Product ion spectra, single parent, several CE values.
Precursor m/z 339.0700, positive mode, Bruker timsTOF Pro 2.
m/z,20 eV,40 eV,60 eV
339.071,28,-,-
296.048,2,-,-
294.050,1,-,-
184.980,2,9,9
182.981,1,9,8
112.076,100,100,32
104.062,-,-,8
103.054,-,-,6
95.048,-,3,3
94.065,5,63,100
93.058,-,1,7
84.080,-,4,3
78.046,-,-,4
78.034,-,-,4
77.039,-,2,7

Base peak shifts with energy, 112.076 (C6H10NO+) first, then 94.065 (C6H8N+) at the top of the ramp.
How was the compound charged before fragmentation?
[M+H]+
Give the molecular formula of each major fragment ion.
112.076 C6H10NO+; 94.065 C6H8N+
What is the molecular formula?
C15H19BrN2O2
Output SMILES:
Cc1c(Br)cccc1CNC(=O)C1CC2OCCC2N1
